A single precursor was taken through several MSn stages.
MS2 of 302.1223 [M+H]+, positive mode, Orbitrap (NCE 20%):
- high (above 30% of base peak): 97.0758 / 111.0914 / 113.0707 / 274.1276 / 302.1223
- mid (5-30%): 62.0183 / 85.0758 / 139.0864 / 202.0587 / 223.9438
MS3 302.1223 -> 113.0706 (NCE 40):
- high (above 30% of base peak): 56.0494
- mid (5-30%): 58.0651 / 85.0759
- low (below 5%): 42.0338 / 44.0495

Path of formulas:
C12H15F3N5O+ -(C7H6F3N3)-> C5H9N2O+
Formula	C12H14F3N5O
Smiles	C1C(=O)NCCN1C1CN(c2nccc(C(F)(F)F)n2)C1
